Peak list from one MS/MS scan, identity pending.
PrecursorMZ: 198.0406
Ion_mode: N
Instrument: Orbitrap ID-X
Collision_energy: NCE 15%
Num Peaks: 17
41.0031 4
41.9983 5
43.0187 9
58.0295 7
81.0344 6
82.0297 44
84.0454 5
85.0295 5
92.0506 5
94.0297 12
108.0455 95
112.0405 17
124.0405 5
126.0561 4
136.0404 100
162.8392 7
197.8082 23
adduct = [M-H]-
fragments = 136.0404 C7H6NO2-, 112.0405 C5H6NO2-, 108.0455 C6H6NO-, 94.0297 C5H4NO-, 82.0297 C4H4NO-
formula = C8H9NO5
class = Amino acids, peptides, and analogues
groups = carboxylic acid, lactam, alcohol
smiles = O=C(O)C1C(=CCO)OC2CC(=O)N21
name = Clavulanic acid
